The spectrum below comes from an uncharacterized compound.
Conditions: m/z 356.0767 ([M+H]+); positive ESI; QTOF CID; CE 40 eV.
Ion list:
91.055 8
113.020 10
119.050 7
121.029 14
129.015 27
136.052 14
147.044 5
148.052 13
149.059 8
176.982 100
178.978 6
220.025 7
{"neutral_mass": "355.0690", "precursor_ion": "C16H16F2NO4S+", "fragments": "176.982 C6H3F2O2S+; 148.052 C9H8O2+; 121.029 C7H5O2+", "formula": "C16H15F2NO4S", "rdbe": "9", "groups": "sulfonamide, benzene ring, aryl fluoride", "smiles": "CN(CC1COc2ccccc2O1)S(=O)(=O)c1ccc(F)cc1F"}
